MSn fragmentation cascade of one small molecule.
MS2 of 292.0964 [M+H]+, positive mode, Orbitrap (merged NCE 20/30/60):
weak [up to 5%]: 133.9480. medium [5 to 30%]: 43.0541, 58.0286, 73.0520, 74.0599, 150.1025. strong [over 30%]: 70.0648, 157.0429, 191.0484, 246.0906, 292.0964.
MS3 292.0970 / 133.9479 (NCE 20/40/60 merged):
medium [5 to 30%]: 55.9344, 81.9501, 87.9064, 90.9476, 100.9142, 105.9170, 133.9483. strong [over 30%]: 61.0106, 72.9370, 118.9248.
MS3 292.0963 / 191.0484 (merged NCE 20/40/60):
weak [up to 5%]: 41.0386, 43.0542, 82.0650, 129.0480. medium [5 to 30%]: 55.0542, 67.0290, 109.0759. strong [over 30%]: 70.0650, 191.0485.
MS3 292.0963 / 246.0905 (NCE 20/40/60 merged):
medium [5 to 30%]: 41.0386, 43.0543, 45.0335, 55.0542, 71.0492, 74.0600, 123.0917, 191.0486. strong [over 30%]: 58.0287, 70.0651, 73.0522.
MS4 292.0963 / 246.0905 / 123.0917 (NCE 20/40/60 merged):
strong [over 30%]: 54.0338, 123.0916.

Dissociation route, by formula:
C10H18N3O5S+, minus CH2O2 gives C9H16N3O3S+
formula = C10H17N3O5S
smiles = O=S(=O)(NC(COC)C(=O)O)c1cnc(C(C)C)[nH]1
